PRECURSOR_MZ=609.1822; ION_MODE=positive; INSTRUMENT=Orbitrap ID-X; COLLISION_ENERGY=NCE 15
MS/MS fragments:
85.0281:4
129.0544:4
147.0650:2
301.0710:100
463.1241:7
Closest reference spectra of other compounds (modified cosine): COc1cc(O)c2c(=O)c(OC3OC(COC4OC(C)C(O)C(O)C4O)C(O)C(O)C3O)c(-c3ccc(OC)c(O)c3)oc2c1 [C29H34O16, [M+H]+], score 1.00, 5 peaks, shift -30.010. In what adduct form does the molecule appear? [M+H]+. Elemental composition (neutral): C28H32O15. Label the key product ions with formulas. 463.1241 C22H23O11+; 301.0710 C16H13O6+; 129.0544 C6H9O3+. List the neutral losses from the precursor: C6H10O4 (an anhydro-deoxyhexose) to 463.1241. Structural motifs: phenol, alcohol, methoxy, glycoside, benzene ring. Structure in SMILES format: c12cc(OC3OC(C)C(O)C(O)C3O)cc(O)c1c(=O)c(OC1OC(CO)C(O)C(O)C1O)c(-c1ccc(OC)cc1)o2.
